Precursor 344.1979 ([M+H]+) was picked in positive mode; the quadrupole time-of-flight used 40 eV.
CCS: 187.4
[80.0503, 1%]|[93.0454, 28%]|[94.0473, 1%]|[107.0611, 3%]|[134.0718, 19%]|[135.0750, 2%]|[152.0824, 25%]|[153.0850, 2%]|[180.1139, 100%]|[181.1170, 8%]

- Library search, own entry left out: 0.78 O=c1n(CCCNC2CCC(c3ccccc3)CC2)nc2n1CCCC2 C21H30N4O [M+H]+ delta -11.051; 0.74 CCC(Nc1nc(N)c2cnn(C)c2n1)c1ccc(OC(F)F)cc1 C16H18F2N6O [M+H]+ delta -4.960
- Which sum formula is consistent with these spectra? C19H25N3O3
- Write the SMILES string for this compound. CCOCc1nc(C)cc(N2CC3(CCOCC3)C2c2ccco2)n1
